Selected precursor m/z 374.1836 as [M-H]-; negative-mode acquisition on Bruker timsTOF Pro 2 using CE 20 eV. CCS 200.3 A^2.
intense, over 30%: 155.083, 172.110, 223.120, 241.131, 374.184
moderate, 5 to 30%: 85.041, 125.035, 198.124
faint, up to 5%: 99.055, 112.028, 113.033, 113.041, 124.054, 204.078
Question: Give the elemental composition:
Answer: C18H25N5O4
Question: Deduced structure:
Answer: COc1ccccc1-c1noc(C(C)NC(=O)CNC(=O)C(N)C(C)C)n1
